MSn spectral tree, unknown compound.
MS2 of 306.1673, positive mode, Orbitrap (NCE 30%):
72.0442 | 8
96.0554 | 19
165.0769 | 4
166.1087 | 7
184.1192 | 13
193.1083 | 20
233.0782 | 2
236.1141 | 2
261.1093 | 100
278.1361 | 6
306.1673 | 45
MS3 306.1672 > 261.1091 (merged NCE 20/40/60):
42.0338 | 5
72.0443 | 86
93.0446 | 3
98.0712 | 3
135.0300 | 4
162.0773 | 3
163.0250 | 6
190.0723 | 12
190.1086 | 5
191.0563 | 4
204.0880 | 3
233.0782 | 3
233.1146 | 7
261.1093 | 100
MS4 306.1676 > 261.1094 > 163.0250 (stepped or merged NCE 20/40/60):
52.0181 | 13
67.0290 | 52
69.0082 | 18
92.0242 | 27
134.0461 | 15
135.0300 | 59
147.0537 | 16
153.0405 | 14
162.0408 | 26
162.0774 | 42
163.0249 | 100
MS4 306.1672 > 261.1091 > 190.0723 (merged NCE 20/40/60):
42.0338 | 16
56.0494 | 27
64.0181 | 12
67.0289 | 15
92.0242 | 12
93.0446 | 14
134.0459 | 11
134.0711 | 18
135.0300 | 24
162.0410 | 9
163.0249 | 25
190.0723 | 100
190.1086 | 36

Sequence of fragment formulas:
C13H20N7O2+ -(C2H7N)-> C11H13N6O2+ -(C3H5NO)-> C8H8N5O+
Which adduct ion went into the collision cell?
[M+H]+
Anyone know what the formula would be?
C13H19N7O2
Enter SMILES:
CCOc1ccc(Oc2nc(N(C)C)nc(N(C)C)n2)nn1
